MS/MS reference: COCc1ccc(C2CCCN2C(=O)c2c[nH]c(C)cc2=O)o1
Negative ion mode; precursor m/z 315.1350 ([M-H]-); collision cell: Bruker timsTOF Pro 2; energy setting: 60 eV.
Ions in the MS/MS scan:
**s, above 30% of base peak** 107.0380 / 108.0458
**m, 5-30%** 106.0665 / 120.0456 / 133.0412 / 177.0674
**w, below 5%** 93.0216 / 108.0818 / 121.0533 / 151.0527 / 159.0571 / 180.1037 / 185.0726 / 209.0706
Collision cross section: 178.8
